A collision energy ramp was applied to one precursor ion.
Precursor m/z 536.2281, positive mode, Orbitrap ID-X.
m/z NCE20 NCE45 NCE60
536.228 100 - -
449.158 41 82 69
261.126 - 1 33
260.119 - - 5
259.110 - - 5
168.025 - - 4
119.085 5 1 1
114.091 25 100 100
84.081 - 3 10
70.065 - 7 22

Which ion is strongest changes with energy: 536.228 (C29H29F3N5O2+) at the low end, 114.091 (C6H12NO+) at the high end.
adduct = [M+H]+
fragments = 449.158 C25H20F3N4O+; 114.091 C6H12NO+; 70.065 C4H8N+
formula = C29H28F3N5O2
name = AMG-47a
smiles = c1(NCCN2CCOCC2)ncc2cc(-c3cc(C(=O)Nc4cccc(C(F)(F)F)c4)ccc3C)ccc2n1
